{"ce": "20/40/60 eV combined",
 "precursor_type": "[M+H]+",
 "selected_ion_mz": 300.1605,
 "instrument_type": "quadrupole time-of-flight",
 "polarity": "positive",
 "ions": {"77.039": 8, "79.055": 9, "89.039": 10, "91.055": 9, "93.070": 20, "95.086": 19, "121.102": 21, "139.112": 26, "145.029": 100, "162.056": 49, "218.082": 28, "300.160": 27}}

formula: C18H21NO3
smiles: O=C(NC1CCOC2(CCCC2)C1)c1coc2ccccc12
